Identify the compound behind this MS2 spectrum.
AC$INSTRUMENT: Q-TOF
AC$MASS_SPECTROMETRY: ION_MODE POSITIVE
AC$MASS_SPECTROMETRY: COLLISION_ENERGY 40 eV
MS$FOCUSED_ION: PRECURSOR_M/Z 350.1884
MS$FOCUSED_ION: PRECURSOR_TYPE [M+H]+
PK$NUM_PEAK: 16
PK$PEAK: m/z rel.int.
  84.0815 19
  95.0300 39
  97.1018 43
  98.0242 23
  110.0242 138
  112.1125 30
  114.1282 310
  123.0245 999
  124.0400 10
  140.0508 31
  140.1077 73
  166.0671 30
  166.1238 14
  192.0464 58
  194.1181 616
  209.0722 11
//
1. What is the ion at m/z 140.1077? C8H14NO+
2. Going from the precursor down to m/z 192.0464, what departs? C8H18N2O
3. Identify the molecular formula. C18H24FN3O3
4. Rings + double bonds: 8
5. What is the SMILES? CC1CCCN(C(=O)C(CC(N)=O)NC(=O)c2ccccc2F)CC1
